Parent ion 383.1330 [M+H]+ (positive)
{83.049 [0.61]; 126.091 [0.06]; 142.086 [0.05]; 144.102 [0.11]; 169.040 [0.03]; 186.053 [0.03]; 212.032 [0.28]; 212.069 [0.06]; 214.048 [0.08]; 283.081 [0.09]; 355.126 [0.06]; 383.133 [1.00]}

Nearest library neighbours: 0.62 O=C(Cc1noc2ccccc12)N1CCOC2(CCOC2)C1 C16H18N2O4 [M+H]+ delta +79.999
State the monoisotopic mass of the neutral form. 382.1253
Candidate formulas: C12H23FN6O3S2 (0.0 ppm), C24H24Cl2 (+0.6 ppm), C17H17F3N4O3 (+1.2 ppm), C14H22Cl2F2N6 (+1.6 ppm), C12H26ClF3N4S2 (+4.6 ppm); 66 CHNOPSFCl formulas within 5 ppm
So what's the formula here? C17H17F3N4O3
Proposed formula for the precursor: C17H18F3N4O3+
For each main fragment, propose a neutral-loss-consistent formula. 283.081 C12H10F3N4O+; 144.102 C7H14NO2+; 142.086 C7H12NO2+; 126.091 C7H12NO+; 83.049 C5H7O+
Elucidated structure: O=C(c1cn(-c2cccc(C(F)(F)F)c2)nn1)N1CCOCC12CCOC2
MS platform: Orbitrap ID-X
Which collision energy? 20% (normalized)
